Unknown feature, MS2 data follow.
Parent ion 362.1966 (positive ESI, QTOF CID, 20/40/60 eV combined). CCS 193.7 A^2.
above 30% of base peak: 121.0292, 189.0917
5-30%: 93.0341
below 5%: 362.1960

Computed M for [M+H]+: 362.1966 - 1.0073 = 361.1893
Taking C20H27NO5 from the 44 candidates at 10 ppm (+1.1 ppm error, RDBE 8).
The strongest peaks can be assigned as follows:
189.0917 C12H13O2+, loss of C8H15NO3
121.0292 C7H5O2+, loss of C13H23NO3
93.0341 C6H5O+, loss of C14H23NO4
Record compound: 3-{1-[4-(cyclopentyloxy)phenyl]-N-(oxan-4-yl)formamido}propanoic acid [C20H27NO5] O=C(O)CCN(C(=O)c1ccc(OC2CCCC2)cc1)C1CCOCC1
